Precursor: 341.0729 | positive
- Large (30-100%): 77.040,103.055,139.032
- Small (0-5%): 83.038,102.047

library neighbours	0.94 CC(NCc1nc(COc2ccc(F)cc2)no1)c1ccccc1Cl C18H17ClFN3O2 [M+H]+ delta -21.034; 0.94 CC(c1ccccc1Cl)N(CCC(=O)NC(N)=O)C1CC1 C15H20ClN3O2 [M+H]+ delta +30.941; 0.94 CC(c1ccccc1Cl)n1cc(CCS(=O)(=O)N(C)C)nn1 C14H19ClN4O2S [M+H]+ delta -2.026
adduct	[M+H]+
neutral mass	340.0648
candidate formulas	C14H9FN8S (+0.4 ppm), C15H17ClN2O3S (+2.3 ppm), C8H13F5N4O3S (+8.1 ppm), C12H17FO8S (+8.3 ppm), C14H16ClF3O4 (-9.7 ppm); 118 CHNOPSFCl formulas within 10 ppm
formula	C15H17ClN2O3S
precursor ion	C15H18ClN2O3S+
diagnostic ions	77.040 = phenyl
smiles	CC(c1ccc(Cl)cc1)N(C1CC1)S(=O)(=O)Cc1ccno1
instrument	Bruker timsTOF Pro 2
collision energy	60 eV
ccs	179.8
